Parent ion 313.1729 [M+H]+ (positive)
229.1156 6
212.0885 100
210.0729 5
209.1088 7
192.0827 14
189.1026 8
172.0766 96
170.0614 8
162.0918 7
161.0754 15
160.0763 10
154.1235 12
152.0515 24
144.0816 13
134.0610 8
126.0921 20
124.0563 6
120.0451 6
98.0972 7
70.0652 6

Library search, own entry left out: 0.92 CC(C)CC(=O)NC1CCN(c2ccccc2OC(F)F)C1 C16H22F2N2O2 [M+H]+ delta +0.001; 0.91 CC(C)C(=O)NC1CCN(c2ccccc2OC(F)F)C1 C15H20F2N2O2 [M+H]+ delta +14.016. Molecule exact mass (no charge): 312.1649. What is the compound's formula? C16H22F2N2O2. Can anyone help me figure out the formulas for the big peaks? 212.0885 C11H12F2NO+, 209.1088 C11H14FN2O+, 189.1026 C11H13N2O+, 162.0918 C10H12NO+, 154.1235 C9H16NO+, 126.0921 C7H12NO+, 98.0972 C6H12N+, 70.0652 C4H8N+. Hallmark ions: 70.0652 = pyrrolinium (proline/pyrrolidine immonium). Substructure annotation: amide, aniline nitrogen, benzene ring, pyrrolidine. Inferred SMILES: CCC(C)C(=O)NC1CCN(c2ccccc2OC(F)F)C1. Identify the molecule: N-{1-[2-(difluoromethoxy)phenyl]pyrrolidin-3-yl}-2-methylbutanamide. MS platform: Bruker timsTOF Pro 2. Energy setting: 40 eV. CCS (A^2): 167.2.
